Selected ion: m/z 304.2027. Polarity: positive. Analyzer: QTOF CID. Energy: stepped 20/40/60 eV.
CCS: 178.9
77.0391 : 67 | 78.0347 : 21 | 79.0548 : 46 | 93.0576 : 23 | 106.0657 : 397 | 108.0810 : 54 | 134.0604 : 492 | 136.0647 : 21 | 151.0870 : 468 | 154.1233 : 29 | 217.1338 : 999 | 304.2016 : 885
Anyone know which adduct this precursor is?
[M+H]+
Composition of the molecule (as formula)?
C17H25N3O2
For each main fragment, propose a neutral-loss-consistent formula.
217.1338 C13H17N2O+, 151.0870 C8H11N2O+, 134.0604 C8H8NO+
Notes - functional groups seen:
amide, alcohol, tertiary amine, pyridine, pyrrolidine
Which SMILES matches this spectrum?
C1CCC(NC(=O)c2cncc(CC)c2)C1N1CCC(O)C1
